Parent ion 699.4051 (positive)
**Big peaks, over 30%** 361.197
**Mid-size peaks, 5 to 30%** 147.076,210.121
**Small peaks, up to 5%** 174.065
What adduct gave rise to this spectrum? [2M+Na]+. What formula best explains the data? C15H26N6O3. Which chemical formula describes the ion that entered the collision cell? C30H52N12NaO6+. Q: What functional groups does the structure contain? amide; tertiary amine; urea; morpholine; pyrazole. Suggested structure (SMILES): CCc1cc(NC(=O)N2CCOC(CN(C)CC(N)=O)C2)n(C)n1. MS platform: Bruker timsTOF Pro 2. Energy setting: 40 eV. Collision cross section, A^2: 249.6.
